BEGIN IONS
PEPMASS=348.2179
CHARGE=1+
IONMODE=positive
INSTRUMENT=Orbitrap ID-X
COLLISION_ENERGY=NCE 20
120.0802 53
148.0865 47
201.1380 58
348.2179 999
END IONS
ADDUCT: [M+H]+
CANDIDATE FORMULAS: C13H29N7O2S (+0.8 ppm), C21H25N5 (-1.1 ppm), C18H31F2NOS (+3.4 ppm), C10H27F2N7O4 (+3.9 ppm), C18H26FN5O (-4.4 ppm); 9 CHNOPSFCl formulas within 5 ppm
FORMULA: C21H25N5
SMILES: Cc1cc(N2CC3CN(Cc4ccccc4)CC3C2)n2nc(C)cc2n1
